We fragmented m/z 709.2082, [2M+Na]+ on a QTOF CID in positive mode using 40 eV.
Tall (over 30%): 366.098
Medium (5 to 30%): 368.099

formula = C15H21NO6S
fragments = 366.098 C15H21NNaO6S+
